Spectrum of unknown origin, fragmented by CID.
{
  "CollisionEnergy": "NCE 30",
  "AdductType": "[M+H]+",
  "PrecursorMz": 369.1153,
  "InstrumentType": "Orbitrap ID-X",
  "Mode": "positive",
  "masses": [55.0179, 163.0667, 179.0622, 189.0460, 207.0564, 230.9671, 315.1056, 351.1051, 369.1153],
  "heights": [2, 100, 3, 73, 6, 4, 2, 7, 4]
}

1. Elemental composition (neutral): C19H14F2N4O2
2. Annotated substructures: amide; benzene ring; pyrazole; aryl fluoride
3. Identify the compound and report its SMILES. C=CC(=O)Nc1cc(NC(=O)c2cnn(-c3ccccc3F)c2)ccc1F
